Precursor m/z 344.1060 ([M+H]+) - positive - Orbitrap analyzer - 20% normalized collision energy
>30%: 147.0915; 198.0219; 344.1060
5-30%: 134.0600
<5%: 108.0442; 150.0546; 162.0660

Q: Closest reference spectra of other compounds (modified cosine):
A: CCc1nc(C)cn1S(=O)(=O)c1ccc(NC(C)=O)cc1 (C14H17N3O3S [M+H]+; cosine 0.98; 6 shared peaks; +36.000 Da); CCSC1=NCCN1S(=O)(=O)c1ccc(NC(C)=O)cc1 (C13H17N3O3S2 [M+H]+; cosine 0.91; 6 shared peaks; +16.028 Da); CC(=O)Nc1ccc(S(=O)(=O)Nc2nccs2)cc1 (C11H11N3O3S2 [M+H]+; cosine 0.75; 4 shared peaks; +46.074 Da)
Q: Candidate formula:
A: C17H17N3O3S
Q: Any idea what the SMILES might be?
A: c1(C)cc2c(cc1C)ncn2S(=O)(=O)c1ccc(NC(C)=O)cc1
